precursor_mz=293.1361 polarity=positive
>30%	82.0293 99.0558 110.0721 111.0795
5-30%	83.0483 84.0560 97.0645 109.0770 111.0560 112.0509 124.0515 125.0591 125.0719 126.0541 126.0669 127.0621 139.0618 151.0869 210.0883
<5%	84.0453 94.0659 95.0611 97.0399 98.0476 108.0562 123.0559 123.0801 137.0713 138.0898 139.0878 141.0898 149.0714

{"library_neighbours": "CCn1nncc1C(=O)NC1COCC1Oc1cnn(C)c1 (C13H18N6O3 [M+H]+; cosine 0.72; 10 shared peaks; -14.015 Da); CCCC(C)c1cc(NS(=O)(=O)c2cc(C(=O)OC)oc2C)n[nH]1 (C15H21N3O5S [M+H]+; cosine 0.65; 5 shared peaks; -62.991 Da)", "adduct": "[M+H]+", "neutral_mass": "292.1284", "formula": "C12H16N6O3", "smiles": "Cn1cc(OC2COCC2NC(=O)c2cnnn2C)cn1", "name": "1-methyl-N-[(3S,4S)-4-[(1-methyl-1H-pyrazol-4-yl)oxy]oxolan-3-yl]-1H-1,2,3-triazole-5-carboxamide", "instrument": "Bruker timsTOF Pro 2", "collision_energy": "40 eV", "ccs": "166.4"}
